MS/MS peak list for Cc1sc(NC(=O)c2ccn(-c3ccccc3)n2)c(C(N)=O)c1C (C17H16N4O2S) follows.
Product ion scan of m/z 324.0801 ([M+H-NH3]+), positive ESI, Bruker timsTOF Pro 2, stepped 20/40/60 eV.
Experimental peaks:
>30%: [171.056 [C10H7N2O+] 324.081 [C17H14N3O2S+]]
5-30%: [89.040 116.050 142.053 [C9H6N2+]]
Collision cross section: 175.9
